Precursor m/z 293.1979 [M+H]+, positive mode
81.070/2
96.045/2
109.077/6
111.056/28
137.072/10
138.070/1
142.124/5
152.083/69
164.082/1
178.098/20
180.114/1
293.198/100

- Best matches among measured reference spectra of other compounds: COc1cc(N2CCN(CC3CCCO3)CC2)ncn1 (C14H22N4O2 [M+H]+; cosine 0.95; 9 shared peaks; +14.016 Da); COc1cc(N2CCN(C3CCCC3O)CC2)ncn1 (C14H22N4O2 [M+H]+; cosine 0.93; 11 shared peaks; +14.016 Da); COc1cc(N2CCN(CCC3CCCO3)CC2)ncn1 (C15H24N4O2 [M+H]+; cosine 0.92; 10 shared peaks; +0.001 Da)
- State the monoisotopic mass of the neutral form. 292.1899
- Deduce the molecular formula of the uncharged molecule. C15H24N4O2
- Fragment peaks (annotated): 178.098 C9H12N3O+; 152.083 C7H10N3O+; 111.056 C5H7N2O+
- SMILES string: C1CN(CC2CCCCO2)CCN1c1cc(OC)ncn1
- What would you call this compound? 4-methoxy-6-{4-[(oxan-2-yl)methyl]piperazin-1-yl}pyrimidine
- Instrument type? Bruker timsTOF Pro 2
- Which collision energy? stepped 20/40/60 eV
- Collision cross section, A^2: 174.5
